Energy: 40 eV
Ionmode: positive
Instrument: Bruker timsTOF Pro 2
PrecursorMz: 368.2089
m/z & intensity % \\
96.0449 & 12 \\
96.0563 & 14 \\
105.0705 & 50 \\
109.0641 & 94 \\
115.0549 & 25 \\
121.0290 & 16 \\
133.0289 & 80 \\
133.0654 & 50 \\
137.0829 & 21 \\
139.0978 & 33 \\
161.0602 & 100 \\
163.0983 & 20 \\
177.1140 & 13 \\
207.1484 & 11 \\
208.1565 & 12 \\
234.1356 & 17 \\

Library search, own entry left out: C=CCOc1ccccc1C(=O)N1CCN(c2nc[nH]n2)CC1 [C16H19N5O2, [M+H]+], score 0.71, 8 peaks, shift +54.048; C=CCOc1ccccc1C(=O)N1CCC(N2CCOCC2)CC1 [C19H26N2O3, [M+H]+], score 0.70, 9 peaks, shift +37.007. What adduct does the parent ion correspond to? [M+H]+. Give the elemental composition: C20H25N5O2. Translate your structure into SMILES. C=CCOc1ccccc1C(=O)N1CCC(N(C)Cc2nccc(N)n2)C1.
